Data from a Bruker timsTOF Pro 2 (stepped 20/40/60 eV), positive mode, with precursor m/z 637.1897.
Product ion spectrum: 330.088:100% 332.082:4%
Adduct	[2M+Na]+
Formula	C14H17N3O3S
